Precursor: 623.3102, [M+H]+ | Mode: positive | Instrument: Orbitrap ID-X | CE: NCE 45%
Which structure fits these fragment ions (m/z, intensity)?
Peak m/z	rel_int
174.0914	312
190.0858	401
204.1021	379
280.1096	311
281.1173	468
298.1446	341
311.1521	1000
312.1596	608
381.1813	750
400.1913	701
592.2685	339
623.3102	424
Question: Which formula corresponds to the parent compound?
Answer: C38H42N2O6
Question: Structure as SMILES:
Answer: COc1cc2c3c(c1OC)Oc1ccc(cc1)CC1c4c(cc(OC)c(OC)c4Oc4ccc(cc4)CC3N(C)CC2)CCN1C
Question: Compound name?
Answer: Cycleanine
